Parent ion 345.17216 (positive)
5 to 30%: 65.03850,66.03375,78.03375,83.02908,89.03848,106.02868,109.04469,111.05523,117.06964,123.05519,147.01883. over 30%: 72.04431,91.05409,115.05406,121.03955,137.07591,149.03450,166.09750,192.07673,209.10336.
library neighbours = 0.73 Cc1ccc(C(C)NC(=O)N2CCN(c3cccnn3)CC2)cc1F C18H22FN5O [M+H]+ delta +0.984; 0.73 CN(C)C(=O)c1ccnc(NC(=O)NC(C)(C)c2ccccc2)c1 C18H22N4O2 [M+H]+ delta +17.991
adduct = [M+H]+
neutral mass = 344.1649
candidate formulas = C18H21FN4O2 (+0.1 ppm), C14H26F2O7 (+0.7 ppm), C15H25ClF4N2 (+1.9 ppm), C10H25FN6O4S (+2.0 ppm), C13H22ClFN8 (+2.6 ppm); 28 CHNOPSFCl formulas within 5 ppm
formula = C18H21FN4O2
diagnostic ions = 91.05409 = benzyl/tropylium
smiles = Cc1cc(F)ccc1C(C)NC(=O)Nc1ccc(C(=O)N(C)C)cn1
instrument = Orbitrap ID-X, MSn scans merged into one pseudo-MS2
collision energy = NCE 15/20/40/60 merged
